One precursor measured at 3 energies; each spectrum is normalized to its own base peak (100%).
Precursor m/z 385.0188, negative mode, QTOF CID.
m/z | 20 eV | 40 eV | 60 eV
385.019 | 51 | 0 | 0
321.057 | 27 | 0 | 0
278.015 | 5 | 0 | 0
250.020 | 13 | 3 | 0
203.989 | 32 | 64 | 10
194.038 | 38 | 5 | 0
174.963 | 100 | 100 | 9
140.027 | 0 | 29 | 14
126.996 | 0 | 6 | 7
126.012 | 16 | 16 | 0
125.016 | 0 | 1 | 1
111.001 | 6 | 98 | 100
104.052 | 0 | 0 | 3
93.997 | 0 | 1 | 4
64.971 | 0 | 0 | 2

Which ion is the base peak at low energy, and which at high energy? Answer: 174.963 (C6H4ClO2S-) and 111.001 (C6H4Cl-), respectively.
Q: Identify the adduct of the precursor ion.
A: [M-H]-
Q: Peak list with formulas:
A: 203.989 C7H7ClNO2S-; 194.038 C10H9ClNO-; 174.963 C6H4ClO2S-; 140.027 C7H7ClN-; 111.001 C6H4Cl-
Q: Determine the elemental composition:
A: C16H16Cl2N2O3S
Q: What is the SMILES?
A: CN(CC(=O)NCc1ccc(Cl)cc1)S(=O)(=O)c1ccc(Cl)cc1
